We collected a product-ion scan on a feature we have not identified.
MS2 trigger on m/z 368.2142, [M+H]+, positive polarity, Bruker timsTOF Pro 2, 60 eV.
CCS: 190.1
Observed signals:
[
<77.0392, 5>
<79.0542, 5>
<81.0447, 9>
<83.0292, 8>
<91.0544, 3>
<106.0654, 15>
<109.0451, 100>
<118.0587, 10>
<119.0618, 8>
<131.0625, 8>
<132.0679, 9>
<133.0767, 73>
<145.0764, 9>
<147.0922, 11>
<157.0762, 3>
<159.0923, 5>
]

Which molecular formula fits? C22H26FN3O. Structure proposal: c1cc(C23CCC(C2)C3C(=O)N(C)Cc2ccc(F)cc2)n(C2CCC2)n1. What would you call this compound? 1-(1-cyclobutyl-1H-pyrazol-5-yl)-N-[(4-fluorophenyl)methyl]-N-methylbicyclo[2.1.1]hexane-5-carboxamide.
